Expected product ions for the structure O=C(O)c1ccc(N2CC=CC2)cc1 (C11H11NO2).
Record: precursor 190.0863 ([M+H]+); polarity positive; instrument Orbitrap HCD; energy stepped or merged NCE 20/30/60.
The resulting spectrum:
65.039 47
91.054 9
95.049 18
103.042 6
104.049 18
115.055 9
117.057 5
117.070 5
121.029 5
130.065 10
131.073 5
143.073 12
144.081 33
145.088 7
146.096 27
148.039 46
172.075 53
190.086 100
